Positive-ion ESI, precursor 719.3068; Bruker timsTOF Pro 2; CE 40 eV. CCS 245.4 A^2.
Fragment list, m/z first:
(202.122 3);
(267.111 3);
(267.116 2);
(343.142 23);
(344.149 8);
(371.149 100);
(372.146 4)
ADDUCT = [2M+Na]+
NEUTRAL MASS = 348.1586
FORMULA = C20H20N4O2
GROUPS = amide, benzene ring
SMILES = CC1c2ccccc2CCN1C(=O)CCn1nnc2ccccc2c1=O
NAME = 3-[3-(1-methyl-1,2,3,4-tetrahydroisoquinolin-2-yl)-3-oxopropyl]-3,4-dihydro-1,2,3-benzotriazin-4-one
